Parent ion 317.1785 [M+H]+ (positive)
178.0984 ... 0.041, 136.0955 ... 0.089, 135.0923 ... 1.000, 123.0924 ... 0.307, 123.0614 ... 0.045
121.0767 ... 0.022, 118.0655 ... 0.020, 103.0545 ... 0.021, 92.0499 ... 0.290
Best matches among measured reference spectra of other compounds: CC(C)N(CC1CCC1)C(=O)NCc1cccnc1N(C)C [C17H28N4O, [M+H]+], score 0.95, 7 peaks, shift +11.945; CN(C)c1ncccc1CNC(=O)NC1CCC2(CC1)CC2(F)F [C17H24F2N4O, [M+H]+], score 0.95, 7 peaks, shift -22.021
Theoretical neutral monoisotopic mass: 316.1699
Assigned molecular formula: C17H21FN4O
Ion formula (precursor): C17H22FN4O+
Product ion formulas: 178.0984 C9H12N3O+, 123.0614 C8H8F+, 92.0499 C6H6N+
Please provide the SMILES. CC(NC(=O)NCc1cccnc1N(C)C)c1ccc(F)cc1
Name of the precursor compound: 3-{[2-(dimethylamino)pyridin-3-yl]methyl}-1-[1-(4-fluorophenyl)ethyl]urea
Instrument: Bruker timsTOF Pro 2
Which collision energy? 40 eV
